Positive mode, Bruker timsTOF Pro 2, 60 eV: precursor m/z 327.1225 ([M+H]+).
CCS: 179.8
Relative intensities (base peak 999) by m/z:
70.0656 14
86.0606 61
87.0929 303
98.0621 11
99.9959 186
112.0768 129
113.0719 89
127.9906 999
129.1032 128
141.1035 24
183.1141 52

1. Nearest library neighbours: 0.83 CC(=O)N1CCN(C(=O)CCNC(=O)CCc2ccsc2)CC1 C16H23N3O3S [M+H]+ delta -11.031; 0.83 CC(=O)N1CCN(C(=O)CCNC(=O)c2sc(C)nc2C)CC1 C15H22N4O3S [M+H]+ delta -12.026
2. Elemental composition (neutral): C14H19ClN4O3
3. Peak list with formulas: 183.1141 C9H15N2O2+; 129.1032 C6H13N2O+; 127.9906 C5H3ClNO+; 113.0719 C5H9N2O+; 112.0768 C6H10NO+; 99.9959 C4H3ClN+; 87.0929 C4H11N2+; 86.0606 C4H8NO+
4. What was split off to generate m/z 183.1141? C5H5ClN2O
5. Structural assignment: CC(=O)N1CCN(C(=O)CCNC(=O)c2cc(Cl)c[nH]2)CC1
